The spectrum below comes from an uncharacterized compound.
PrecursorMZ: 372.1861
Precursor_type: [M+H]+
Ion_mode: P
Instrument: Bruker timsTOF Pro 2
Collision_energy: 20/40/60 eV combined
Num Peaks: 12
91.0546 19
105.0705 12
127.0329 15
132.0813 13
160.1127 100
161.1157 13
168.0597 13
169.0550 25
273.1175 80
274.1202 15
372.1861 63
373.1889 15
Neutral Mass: 371.1780
Precursor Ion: C19H26N5OS+
Fragments: 273.1175 C14H17N4S+; 169.0550 C6H9N4S+; 168.0597 C7H10N3S+; 160.1127 C11H14N+; 132.0813 C9H10N+; 127.0329 C5H7N2S+; 91.0546 C7H7+
Diagnostic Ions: 91.0546 = benzyl/tropylium
Formula: C19H25N5OS
Rdbe: 10
Groups: amide; tertiary amine; benzene ring; piperazine; pyrrolidine
Smiles: Cc1nsc(N2CCN(C(C(=O)N3CCCC3)c3ccccc3)CC2)n1
